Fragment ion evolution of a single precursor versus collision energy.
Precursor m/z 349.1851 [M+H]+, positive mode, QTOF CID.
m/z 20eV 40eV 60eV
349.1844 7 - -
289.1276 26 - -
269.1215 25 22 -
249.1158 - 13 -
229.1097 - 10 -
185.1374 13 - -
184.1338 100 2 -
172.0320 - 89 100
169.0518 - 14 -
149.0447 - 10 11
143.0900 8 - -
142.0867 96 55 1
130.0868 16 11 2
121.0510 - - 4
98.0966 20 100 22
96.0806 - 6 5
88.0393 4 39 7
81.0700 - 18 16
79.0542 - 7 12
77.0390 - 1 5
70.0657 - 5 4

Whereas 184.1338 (C10H18NO2+) is the most intense fragment under gentle conditions, 172.0320 (C6H4F2N3O+) prevails under harsh ones.
Give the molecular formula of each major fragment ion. 289.1276 C12H16F3N4O+; 184.1338 C10H18NO2+; 172.0320 C6H4F2N3O+; 169.0518 C6H6FN4O+; 149.0447 C6H5N4O+; 142.0867 C7H12NO2+; 98.0966 C6H12N+; 81.0700 C6H9+. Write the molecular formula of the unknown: C15H23F3N4O2. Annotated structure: CCCOC1CCCN(C(=O)Nc2cn(C)nc2C(F)(F)F)CC1.
